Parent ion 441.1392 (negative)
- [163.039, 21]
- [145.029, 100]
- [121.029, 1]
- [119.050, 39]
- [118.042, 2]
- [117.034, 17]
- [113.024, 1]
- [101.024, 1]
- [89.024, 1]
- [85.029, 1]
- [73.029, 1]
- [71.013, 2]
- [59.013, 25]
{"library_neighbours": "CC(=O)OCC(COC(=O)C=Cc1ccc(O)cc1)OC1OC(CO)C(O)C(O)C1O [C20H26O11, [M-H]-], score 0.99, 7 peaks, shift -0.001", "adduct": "[M-H]-", "formula": "C20H26O11", "diagnostic_ions": "163.039 = coumarate; 59.013 = acetate or sugar cross-ring ion", "class": "Glycerolipids", "np_class": "Shikimates and Phenylpropanoids; Phenylpropanoids (C6-C3); Cinnamic acids and derivatives", "smiles": "CC(=O)OCC(COC1OC(CO)C(O)C(O)C1O)OC(=O)C=Cc1ccc(O)cc1", "name": "Regaloside I", "reported_from": "Lilium auratum", "instrument": "Orbitrap ID-X", "collision_energy": "60% (normalized)"}
